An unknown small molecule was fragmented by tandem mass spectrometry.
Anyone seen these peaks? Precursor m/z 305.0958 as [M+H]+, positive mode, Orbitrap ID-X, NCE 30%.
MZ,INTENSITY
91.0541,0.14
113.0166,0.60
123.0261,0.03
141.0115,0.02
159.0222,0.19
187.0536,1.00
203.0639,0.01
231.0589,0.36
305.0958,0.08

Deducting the [M+H]+ adduct from the precursor gives 305.0958 - 1.0073 = 304.0885 Da.
Of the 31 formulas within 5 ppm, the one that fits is C15H16N2O3S (+1.2 ppm, RDBE 9).
Explaining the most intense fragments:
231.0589 C12H11N2OS+, loss of C3H6O2
187.0536 C7H11N2O2S+, loss of C8H6O
159.0222 C5H7N2O2S+, loss of C10H10O
113.0166 C4H5N2S+, loss of C11H12O3
91.0541 C7H7+, loss of C8H10N2O3S; benzyl/tropylium
Formula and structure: C15H16N2O3S; CCOC(=O)Cc1csc(NC(=O)Cc2ccccc2)n1
Positional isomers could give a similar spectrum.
